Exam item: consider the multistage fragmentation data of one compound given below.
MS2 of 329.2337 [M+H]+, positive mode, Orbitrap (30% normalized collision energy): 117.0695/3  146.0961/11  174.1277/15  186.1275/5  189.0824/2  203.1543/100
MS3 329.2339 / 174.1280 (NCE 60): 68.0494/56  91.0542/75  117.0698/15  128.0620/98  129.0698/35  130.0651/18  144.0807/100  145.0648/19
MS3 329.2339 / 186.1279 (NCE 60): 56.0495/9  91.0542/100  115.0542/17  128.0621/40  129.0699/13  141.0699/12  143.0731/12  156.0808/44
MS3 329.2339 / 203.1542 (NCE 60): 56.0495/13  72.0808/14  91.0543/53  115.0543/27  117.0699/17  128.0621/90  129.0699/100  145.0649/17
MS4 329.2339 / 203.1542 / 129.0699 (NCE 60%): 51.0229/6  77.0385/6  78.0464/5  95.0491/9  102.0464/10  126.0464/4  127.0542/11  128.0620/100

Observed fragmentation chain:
C19H29N4O+, minus C7H13N3O gives C12H16N+
C19H29N4O+, minus C6H13N3O gives C13H16N+
C19H29N4O+, minus C6H10N2O gives C13H19N2+, minus C3H10N2 gives C10H9+
1. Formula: C19H28N4O
2. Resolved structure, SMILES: CC(c1nc(C(C)(C)C)no1)N1CC(CN)C(c2ccccc2)C1
